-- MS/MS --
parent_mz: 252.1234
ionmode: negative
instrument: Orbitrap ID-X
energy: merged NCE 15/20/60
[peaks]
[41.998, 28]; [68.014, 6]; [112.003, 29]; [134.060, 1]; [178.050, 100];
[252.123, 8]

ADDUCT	[M-H]-
NEUTRAL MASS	253.1314
FORMULA	C13H19NO4
FRAGMENTS	178.050 C9H8NO3-; 112.003 C4H2NO3-; 41.998 CNO-
SMILES	C1C2C=CC1C(C(=O)O)C2NC(=O)OC(C)(C)C
